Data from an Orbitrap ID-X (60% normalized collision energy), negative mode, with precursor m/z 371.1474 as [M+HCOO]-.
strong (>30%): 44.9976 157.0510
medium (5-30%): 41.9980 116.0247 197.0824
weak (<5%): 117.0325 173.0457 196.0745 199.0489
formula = C16H18N6O2
smiles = CC(C)NC(=O)Cc1nnc2cc(-c3nc(C4CC4)no3)ccn12
name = 2-[7-(3-CYCLOPROPYL-1,2,4-OXADIAZOL-5-YL)-[1,2,4]TRIAZOLO[4,3-A]PYRIDIN-3-YL]-N-(PROPAN-2-YL)ACETAMIDE
